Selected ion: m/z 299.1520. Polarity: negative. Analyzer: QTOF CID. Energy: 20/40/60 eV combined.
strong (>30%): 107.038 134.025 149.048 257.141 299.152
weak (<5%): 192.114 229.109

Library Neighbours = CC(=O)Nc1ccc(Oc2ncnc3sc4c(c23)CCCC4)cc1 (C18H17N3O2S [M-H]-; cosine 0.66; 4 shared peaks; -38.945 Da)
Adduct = [M-H]-
Formula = C16H20N4O2
Fragments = 257.141 C14H17N4O-, 229.109 C12H13N4O-, 134.025 C7H4NO2-
Neutral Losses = C2H2O (ketene) to 257.141
Smiles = O=C(C)Nc1ccccc1OCc1nnc(C2CCC2)n1C
Name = N-{2-[(5-cyclobutyl-4-methyl-4H-1,2,4-triazol-3-yl)methoxy]phenyl}acetamide
